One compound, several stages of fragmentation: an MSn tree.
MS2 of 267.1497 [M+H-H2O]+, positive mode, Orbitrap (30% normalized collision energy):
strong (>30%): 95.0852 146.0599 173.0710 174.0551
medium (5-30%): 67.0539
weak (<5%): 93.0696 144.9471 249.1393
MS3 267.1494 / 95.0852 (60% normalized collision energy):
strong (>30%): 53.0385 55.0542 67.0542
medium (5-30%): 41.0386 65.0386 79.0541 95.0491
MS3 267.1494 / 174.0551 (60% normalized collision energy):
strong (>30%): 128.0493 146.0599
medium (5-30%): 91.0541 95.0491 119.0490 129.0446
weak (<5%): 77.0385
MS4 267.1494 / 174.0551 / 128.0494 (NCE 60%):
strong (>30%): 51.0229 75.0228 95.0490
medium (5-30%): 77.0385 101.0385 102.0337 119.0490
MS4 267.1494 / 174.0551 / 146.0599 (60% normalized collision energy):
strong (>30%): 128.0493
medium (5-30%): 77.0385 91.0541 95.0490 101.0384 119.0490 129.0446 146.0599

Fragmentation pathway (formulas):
C17H19N2O+, minus C10H8N2O gives C7H11+
Formula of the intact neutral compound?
C17H20N2O2
Annotation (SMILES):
O=C(NCC1(O)CCCCC1)c1ccc2ccccc2n1
